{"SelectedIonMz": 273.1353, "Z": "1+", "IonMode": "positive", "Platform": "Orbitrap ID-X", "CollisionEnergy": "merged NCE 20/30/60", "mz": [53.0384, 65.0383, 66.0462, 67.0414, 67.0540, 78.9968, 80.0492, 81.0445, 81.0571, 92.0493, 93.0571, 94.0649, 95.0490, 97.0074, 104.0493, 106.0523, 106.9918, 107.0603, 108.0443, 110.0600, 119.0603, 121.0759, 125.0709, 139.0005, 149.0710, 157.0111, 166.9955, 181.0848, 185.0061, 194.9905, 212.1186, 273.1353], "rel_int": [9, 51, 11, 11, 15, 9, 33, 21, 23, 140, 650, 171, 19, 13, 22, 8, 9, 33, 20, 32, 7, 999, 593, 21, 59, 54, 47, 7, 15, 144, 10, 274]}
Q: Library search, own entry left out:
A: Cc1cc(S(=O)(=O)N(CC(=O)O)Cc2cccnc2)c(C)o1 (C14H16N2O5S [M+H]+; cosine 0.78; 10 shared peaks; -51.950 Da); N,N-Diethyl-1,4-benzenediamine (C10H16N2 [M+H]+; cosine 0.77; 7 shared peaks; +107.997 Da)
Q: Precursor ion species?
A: [M+H]+
Q: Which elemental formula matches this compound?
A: C14H16N4O2
Q: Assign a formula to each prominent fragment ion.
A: 125.0709 C6H9N2O+, 121.0759 C7H9N2+, 94.0649 C6H8N+, 93.0571 C6H7N+, 92.0493 C6H6N+
Q: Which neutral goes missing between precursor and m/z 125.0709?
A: C8H8N2O
Q: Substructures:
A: amide, pyridine, pyrazole
Q: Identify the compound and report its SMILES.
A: O=C(NOCc1cccnc1)C1CCCc2cn[nH]c21
